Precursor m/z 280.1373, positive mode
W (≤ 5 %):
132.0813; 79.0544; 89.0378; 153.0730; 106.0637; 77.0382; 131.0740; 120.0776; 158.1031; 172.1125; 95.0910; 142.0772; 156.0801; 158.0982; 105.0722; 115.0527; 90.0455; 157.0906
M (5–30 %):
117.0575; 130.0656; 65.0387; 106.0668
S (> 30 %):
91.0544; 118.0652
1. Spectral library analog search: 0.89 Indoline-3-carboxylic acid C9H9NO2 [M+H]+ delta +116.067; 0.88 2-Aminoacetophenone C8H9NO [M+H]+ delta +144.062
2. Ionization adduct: [M+H-CH3OH]+
3. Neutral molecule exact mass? 311.1555
4. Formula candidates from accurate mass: C13H26FNO4S (-1.3 ppm), C14H19F2N5O (+1.5 ppm), C16H25NO3S (+2.3 ppm), C17H18FN5 (+5.2 ppm), C9H22FN7O2S (+7.3 ppm); 22 CHNOPSFCl formulas within 10 ppm
5. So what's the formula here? C16H25NO3S
6. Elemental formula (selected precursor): C15H22NO2S+
7. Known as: N-(2-cyclopentyl-2-methoxyethyl)-2-(methanesulfonylmethyl)aniline
8. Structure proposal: COC(CNc1ccccc1CS(C)(=O)=O)C1CCCC1
9. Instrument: Bruker timsTOF Pro 2
10. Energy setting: 60 eV
11. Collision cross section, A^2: 165.7
